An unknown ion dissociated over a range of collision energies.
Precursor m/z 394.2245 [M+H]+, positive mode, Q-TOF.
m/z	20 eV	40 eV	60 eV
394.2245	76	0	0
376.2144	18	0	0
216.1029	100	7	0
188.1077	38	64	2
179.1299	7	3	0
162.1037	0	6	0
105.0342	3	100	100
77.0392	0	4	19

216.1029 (C13H14NO2+) rules the low-energy spectrum, and 105.0342 (C7H5O+) rules the high-energy one.
- Top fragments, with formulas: 376.2144 C22H26N5O+; 216.1029 C13H14NO2+; 188.1077 C12H14NO+; 105.0342 C7H5O+; 77.0392 C6H5+
- Top-ranked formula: C22H27N5O2
- Proposed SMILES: O=C(NCc1nnc(C2CC2)n1C1CC1)C1CCCCN1C(=O)c1ccccc1
- What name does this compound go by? 1-benzoyl-N-[(4,5-dicyclopropyl-4H-1,2,4-triazol-3-yl)methyl]piperidine-2-carboxamide
